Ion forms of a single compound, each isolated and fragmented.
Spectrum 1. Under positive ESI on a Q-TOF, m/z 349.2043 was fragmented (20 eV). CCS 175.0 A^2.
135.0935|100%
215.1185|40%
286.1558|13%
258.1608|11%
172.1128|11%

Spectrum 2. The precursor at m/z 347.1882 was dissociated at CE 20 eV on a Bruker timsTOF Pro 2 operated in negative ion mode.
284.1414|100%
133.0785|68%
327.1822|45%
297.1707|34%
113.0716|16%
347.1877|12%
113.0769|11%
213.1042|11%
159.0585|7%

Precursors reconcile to 348.1970 from 349.2043 as [M+H]+, 348.1955 from 347.1882 as [M-H]-.
Formula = C18H25FN4O2
Fragments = from the [M+H]+ precursor, 286.1558 C16H20N3O2+, 135.0935 C5H12FN2O+
Smiles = Cc1ccc2c(CCNC(=O)NC(C)C(=O)NCCF)cn(C)c2c1
